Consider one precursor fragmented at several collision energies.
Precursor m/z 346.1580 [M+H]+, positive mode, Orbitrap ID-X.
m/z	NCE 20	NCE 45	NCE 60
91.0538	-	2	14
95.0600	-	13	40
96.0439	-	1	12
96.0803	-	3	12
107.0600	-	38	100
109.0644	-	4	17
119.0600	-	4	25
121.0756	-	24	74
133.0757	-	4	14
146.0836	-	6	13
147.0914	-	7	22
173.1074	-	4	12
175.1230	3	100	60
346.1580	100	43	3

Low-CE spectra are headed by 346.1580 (C18H24N3O2S+); high-CE spectra are headed by 107.0600 (C6H7N2+).
Fragment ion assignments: 175.1230 C11H15N2+; 173.1074 C11H13N2+; 147.0914 C9H11N2+; 146.0836 C9H10N2+; 133.0757 C8H9N2+; 121.0756 C7H9N2+; 119.0600 C7H7N2+; 107.0600 C6H7N2+. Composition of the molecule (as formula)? C18H23N3O2S. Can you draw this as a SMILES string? Cc1cccc(S(=O)(=O)NCC2CCN(c3ccccn3)CC2)c1.
